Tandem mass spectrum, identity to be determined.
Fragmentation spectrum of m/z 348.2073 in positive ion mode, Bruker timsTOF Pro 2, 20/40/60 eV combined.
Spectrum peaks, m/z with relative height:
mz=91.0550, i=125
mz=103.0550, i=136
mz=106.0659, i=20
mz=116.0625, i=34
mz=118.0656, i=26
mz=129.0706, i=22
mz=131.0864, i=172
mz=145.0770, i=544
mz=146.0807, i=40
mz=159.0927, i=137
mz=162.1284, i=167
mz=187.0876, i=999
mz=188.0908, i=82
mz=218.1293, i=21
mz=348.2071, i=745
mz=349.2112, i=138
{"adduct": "[M+H]+", "formula": "C22H25N3O", "smiles": "Cc1cccc2[nH]c(CCC(=O)N(C)CC3(c4ccccc4)CC3)nc12"}
